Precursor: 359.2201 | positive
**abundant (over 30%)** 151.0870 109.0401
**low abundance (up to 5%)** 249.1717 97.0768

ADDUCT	[M+H]+
CANDIDATE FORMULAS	C18H26N6O2 (+3.1 ppm), C20H32F2OS (-3.8 ppm), C10H30N8O4S (+4.9 ppm), C15H30N6O2S (-6.3 ppm), C13H26F4N6O (+6.7 ppm); 40 CHNOPSFCl formulas within 10 ppm
FORMULA	C18H26N6O2
SMILES	Cc1c(C(=O)N2CCN(C)C(c3nc(C4CC4)no3)C2)cnn1C(C)C
INSTRUMENT	Bruker timsTOF Pro 2
COLLISION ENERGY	40 eV
CCS	186.6
